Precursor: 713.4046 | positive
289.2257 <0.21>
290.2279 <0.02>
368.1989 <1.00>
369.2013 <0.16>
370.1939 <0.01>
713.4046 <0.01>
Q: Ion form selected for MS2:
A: [2M+Na]+
Q: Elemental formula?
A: C16H31N3O3S
Q: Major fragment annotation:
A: 289.2257 C16H30N2NaO+
Q: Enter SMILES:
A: C(C)(C)CC1(C)CCN(C(=O)C2CCN(S(N)(=O)=O)CC2)CC1
Q: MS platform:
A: Bruker timsTOF Pro 2
Q: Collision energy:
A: 20/40/60 eV combined
Q: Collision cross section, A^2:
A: 271.6
